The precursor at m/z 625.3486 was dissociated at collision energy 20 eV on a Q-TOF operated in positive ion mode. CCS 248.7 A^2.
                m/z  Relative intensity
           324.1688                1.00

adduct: [2M+Na]+
neutral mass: 301.1790
formula: C17H23N3O2
rdbe: 8
